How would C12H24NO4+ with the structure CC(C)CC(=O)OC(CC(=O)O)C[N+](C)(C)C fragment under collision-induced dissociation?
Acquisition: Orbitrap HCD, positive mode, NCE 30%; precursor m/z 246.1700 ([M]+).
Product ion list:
strong (>30%): 85.0282 [C4H5O2+]
medium (5-30%): 246.1700 [C12H24NO4+] 187.0965 [C9H15O4+] 60.0807 [C3H10N+]
weak (<5%): 144.1018 [C7H14NO2+] 85.0646 [C5H9O+] 57.0698 [C4H9+]
